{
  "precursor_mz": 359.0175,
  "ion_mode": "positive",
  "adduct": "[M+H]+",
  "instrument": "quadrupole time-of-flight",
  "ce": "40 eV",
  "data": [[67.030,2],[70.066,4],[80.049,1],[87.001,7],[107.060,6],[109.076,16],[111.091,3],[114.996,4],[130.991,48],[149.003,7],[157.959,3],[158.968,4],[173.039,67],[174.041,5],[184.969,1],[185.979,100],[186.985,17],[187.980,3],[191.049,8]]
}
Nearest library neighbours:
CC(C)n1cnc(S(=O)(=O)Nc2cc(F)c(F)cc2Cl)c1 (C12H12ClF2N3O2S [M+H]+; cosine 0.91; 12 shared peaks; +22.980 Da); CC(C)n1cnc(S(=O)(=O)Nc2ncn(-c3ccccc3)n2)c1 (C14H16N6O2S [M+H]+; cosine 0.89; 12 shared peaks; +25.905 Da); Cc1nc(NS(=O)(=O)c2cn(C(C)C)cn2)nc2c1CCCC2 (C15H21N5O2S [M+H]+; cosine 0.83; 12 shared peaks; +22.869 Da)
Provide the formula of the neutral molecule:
C12H15BrN4O2S
SMILES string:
Cc1cc(Br)cnc1NS(=O)(=O)c1cn(C(C)C)cn1
